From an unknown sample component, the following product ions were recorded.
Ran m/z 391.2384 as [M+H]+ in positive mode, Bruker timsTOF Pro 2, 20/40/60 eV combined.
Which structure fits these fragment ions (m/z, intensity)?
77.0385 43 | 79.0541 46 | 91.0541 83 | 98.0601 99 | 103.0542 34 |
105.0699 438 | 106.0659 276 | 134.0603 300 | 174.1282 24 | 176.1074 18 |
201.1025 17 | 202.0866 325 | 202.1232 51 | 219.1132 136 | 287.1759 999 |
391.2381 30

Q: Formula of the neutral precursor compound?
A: C25H30N2O2
Q: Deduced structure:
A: CC(c1ccccc1)N(C(=O)c1ccc(CN2CCCC2=O)cc1)C1CCCC1
